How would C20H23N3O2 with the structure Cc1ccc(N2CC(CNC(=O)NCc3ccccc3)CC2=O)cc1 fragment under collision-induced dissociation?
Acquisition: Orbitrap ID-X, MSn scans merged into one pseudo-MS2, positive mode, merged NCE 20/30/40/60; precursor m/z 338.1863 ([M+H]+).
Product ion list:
| m/z | rel. int. |
|---|---|
| 51.0229 | 6 |
| 55.0178 | 10 |
| 55.0541 | 8 |
| 65.0385 | 25 |
| 91.0540 | 64 |
| 98.0598 | 29 |
| 106.0650 | 11 |
| 107.0728 | 12 |
| 120.0806 | 9 |
| 149.0595 | 15 |
| 188.1069 | 35 |
| 205.1335 | 100 |
| 231.1128 | 8 |
| 295.1808 | 6 |
| 321.1598 | 8 |
| 338.1862 | 9 |
